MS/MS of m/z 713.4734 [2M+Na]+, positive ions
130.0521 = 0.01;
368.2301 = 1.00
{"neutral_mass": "345.2416", "formula": "C20H31N3O2", "instrument": "Bruker timsTOF Pro 2", "collision_energy": "stepped 20/40/60 eV", "ccs": "273.9"}
